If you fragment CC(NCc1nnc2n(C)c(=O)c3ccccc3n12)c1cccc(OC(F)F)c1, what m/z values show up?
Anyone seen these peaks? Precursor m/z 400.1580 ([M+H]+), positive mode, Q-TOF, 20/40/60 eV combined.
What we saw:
dominant [above 30% of base peak]: 201.0779, 213.0779. intermediate [5-30%]: 230.1042, 171.0624, 400.1582, 144.0448, 121.0654. minor [below 5%]: 103.0548, 132.0457, 116.0504, 186.0544, 145.0419, 185.0723.
CCS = 180.1
